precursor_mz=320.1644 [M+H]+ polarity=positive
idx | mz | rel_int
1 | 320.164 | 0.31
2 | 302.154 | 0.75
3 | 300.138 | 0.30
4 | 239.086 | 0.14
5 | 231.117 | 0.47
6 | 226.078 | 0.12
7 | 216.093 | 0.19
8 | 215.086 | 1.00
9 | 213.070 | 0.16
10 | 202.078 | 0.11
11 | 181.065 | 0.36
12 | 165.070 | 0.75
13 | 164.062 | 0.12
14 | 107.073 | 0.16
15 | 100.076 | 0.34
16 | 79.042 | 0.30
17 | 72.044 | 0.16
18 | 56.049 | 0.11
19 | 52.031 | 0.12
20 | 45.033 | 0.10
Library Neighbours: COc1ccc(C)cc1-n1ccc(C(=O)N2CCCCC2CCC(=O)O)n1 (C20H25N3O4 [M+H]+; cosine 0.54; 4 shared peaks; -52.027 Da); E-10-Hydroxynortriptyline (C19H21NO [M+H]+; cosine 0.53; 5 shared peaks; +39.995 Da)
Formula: C21H21NO2
Precursor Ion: C21H22NO2+
Groups: alcohol, tertiary amine, benzene ring, morpholine, alkyne
Smiles: OC1(CC#CCN2CCOCC2)c2ccccc2-c2ccccc21
Instrument: Orbitrap ID-X, MSn scans merged into one pseudo-MS2
Collision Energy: merged NCE 20/30/40/60
